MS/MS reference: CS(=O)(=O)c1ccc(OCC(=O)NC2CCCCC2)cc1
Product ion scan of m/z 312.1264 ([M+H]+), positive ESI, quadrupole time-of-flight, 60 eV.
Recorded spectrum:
High [> 30 %]: 77.039 [C6H5+]; 78.047 [C6H6+]; 79.055 [C6H7+]; 105.034 [C7H5O+]; 106.042 [C7H6O+]; 107.049 [C7H7O+]; 109.011 [C6H5S+]; 183.022 | Mid [5–30 %]: 81.033 [C5H5O+]; 91.055 [C7H7+]; 94.042 [C6H6O+]; 107.013; 109.029 [C6H5O2+]; 110.019 [C6H6S+]; 155.017 [C7H7O2S+]; 185.028 [C8H9O3S+]
Collision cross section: 185.6
